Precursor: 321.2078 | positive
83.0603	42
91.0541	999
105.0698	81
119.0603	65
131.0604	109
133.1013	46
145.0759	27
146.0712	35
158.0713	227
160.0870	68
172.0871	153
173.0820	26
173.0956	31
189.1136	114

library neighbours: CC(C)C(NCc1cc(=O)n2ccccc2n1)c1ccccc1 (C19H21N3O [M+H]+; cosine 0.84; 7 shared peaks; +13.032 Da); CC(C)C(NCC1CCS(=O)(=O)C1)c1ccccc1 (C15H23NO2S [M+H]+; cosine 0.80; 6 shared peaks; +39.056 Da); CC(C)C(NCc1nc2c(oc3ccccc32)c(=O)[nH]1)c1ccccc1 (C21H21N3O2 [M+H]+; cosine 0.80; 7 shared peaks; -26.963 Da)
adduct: [M+H]+
neutral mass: 320.2001
formula: C20H24N4
fragments: 189.1136 C10H13N4+, 172.0871 C10H10N3+, 158.0713 C9H8N3+, 105.0698 C8H9+, 91.0541 C7H7+
rdbe: 11
smiles: Cc1nccn1-c1ncccc1CNC(c1ccccc1)C(C)C
instrument: Orbitrap ID-X
collision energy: NCE 45
